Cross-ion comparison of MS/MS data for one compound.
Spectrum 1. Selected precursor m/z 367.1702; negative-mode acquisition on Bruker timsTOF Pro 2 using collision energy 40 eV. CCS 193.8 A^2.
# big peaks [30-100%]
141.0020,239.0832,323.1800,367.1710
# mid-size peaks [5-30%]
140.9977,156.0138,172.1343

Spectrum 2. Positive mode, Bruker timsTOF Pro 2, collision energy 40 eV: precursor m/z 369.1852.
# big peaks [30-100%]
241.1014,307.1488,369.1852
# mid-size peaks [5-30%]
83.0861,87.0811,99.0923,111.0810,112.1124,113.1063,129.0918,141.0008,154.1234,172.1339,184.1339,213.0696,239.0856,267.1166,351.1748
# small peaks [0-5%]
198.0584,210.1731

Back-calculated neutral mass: 368.1775 from 367.1702 as [M-H]-; 368.1779 from 369.1852 as [M+H]+.
Question: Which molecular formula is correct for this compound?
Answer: C18H28N2O4S
Question: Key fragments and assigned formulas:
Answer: from the [M-H]- precursor, 323.1800 C17H27N2O2S-, 172.1343 C9H18NO2-, 156.0138 C6H6NO2S-, 141.0020 C6H5O2S-
Question: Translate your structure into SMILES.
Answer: CC(C)(CCN1CCCN(S(=O)(=O)c2ccccc2)CC1)CC(=O)O
Question: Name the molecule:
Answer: 5-[4-(benzenesulfonyl)-1,4-diazepan-1-yl]-3,3-dimethylpentanoic acid
